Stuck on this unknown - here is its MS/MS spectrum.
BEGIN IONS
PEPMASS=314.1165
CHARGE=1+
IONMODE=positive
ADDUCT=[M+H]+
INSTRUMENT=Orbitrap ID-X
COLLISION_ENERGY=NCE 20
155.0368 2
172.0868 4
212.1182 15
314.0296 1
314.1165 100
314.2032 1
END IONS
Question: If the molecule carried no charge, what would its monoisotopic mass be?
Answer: 313.1094
Question: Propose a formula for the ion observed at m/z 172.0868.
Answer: C10H10N3+
Question: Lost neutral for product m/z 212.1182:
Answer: C3H3ClN2
Question: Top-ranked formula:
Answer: C16H16ClN5
Question: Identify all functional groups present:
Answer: benzene ring, pyrazole, aryl chloride
Question: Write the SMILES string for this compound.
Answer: Cc1nc2ccccc2nc1N1CC(Cn2cc(Cl)cn2)C1
